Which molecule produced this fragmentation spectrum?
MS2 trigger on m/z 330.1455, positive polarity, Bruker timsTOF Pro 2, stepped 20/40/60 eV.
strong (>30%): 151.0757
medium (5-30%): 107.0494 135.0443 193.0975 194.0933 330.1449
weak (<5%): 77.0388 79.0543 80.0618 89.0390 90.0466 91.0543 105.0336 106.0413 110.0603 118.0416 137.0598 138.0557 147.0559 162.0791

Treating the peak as [M+H]+ leaves a neutral of 330.1455 - 1.0073 = 329.1382 Da.
With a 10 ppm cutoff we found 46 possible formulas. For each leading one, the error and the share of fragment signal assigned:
C10H19N9O2S -0.1 ppm, 100%
C14H20FN3O5 -1.4 ppm, 100%
C17H19N3O4 +2.0 ppm, 100%
C15H24NO5P -3.0 ppm, 100%
C16H24ClNO4 -3.5 ppm, 100%
Tied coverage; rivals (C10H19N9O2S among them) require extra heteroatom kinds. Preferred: C17H19N3O4, +2.0 ppm, RDBE 10.
Assign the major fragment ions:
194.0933 C9H12N3O2+, loss of C8H8O2
193.0975 C10H13N2O2+, loss of C7H7NO2
151.0757 C9H11O2+, loss of C8H9N3O2
135.0443 C8H7O2+, loss of C9H13N3O2
107.0494 C7H7O+, loss of C10H13N3O3; hydroxybenzyl
Cleavage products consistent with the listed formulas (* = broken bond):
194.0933 *Cc1noc(Cc2c(C)noc2C)n1
151.0757 *Cc1ccc(OC)c(OC)c1
135.0443 *c1ccc(OC)c(OC)c1
Final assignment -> 3-[(3,4-dimethoxyphenyl)methyl]-5-[(3,5-dimethyl-1,2-oxazol-4-yl)methyl]-1,2,4-oxadiazole, C17H19N3O4, COc1ccc(Cc2noc(Cc3c(C)noc3C)n2)cc1OC
